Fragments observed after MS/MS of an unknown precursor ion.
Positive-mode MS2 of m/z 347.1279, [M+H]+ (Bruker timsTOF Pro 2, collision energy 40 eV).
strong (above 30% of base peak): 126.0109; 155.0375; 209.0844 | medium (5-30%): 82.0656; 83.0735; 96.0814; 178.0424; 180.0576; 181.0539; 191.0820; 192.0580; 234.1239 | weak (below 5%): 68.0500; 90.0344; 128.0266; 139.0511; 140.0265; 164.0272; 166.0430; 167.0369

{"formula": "C17H19ClN4O2", "smiles": "NC(=O)c1cc(OC2CCN(Cc3ccc(Cl)cn3)CC2)ccn1", "name": "4-({1-[(5-chloropyridin-2-yl)methyl]piperidin-4-yl}oxy)pyridine-2-carboxamide"}
